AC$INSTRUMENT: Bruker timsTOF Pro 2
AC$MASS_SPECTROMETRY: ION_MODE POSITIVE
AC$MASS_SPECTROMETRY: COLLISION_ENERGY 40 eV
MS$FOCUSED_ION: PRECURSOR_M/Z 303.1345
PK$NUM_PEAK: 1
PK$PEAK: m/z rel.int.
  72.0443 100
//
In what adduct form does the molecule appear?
[M+H]+
Formulas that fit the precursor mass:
C9H18N8O2S (-0.4 ppm), C16H18N2O4 (+1.9 ppm), C14H23O5P (-3.6 ppm), C8H22N4O6S (+4.0 ppm); 41 CHNOPSFCl formulas within 10 ppm
Which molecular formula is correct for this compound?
C16H18N2O4
What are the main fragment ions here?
72.0443 C3H6NO+
Proposed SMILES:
CN(C)C(=O)Oc1ccc2ccc(OC(=O)N(C)C)cc2c1
